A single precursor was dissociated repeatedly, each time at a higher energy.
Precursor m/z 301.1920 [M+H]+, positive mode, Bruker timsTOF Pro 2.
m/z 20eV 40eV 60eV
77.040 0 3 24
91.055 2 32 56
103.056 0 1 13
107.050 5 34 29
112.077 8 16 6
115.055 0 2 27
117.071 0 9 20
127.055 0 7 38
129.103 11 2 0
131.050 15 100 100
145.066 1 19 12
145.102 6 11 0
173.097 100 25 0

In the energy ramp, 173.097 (C12H13O+) starts as the base peak and 131.050 (C9H7O+) ends as it.
What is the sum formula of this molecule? C18H24N2O2
Molecular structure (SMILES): C1CC1C(=O)NCCNC1CC2(CCC2)Oc2ccccc21
